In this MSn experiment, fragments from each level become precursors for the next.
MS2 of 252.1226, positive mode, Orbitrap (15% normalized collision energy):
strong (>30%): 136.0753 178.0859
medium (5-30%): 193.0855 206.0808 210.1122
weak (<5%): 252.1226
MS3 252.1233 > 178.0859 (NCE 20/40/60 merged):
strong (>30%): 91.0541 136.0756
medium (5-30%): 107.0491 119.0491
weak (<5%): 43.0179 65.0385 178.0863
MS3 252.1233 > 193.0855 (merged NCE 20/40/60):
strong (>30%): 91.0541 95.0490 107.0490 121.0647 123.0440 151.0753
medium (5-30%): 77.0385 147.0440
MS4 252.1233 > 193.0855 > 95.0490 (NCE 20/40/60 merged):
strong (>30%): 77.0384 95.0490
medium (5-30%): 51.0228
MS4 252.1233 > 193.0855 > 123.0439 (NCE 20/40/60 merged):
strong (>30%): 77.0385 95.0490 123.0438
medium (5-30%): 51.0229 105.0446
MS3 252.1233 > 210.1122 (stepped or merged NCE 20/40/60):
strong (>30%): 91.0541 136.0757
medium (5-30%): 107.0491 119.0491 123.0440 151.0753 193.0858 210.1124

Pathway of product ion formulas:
C13H18NO4+ -(C3H6O2)-> C10H12NO2+
C13H18NO4+ -(C2H5NO)-> C11H13O3+ -(C5H6O2)-> C6H7O+
C13H18NO4+ -(C2H2O)-> C11H16NO3+
By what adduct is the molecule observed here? [M+H]+
Candidate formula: C13H17NO4
Please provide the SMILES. CCOC(=O)C(Cc1ccc(O)cc1)NC(C)=O
